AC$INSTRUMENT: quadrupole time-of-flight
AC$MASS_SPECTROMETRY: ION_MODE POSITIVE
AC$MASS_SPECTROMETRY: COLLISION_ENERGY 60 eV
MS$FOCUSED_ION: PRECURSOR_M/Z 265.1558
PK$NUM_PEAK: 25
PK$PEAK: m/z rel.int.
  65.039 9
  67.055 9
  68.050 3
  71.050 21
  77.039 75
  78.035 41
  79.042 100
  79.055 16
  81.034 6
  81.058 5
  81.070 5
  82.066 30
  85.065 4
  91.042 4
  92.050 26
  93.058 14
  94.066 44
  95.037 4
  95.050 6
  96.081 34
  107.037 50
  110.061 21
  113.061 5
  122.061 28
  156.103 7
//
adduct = [M+H]+
formula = C14H20N2O3
groups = carboxylic acid; methoxy; tertiary amine; pyridine; piperidine
smiles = COc1cccc(CN2CCC(CC(=O)O)CC2)n1
